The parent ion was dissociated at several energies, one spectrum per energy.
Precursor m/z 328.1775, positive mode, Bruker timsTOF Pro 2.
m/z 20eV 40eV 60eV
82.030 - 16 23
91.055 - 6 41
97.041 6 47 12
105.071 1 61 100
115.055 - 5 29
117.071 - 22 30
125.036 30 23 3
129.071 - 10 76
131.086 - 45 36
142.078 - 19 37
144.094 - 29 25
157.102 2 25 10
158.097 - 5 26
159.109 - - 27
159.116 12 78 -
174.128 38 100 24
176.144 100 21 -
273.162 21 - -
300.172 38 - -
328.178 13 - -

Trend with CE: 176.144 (C12H18N+) dominant early, 105.071 (C8H9+) dominant late.
1. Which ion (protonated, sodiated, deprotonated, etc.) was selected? [M+H]+
2. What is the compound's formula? C17H21N5O2
3. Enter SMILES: Cc1ccc(C2(C)CCN(C(=O)c3cn(CC(N)=O)nn3)C2)cc1
